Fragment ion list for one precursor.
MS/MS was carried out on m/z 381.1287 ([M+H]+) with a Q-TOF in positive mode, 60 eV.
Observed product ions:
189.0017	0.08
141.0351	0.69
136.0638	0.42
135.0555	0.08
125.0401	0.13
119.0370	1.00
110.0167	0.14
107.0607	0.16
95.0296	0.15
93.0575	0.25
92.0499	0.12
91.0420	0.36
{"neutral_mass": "380.1206", "precursor_ion": "C18H22FN2O4S+", "fragments": "119.0370 C7H5NO+, 107.0607 C6H7N2+, 95.0296 C6H4F+, 93.0575 C6H7N+, 91.0420 C6H5N+", "formula": "C18H21FN2O4S", "rdbe": "9", "groups": "amide, methoxy, aniline nitrogen, sulfonamide, benzene ring, aryl fluoride", "smiles": "Fc1cc(OC)ccc1S(=O)(=O)Nc1ccc(C(=O)NCC(C)C)cc1"}
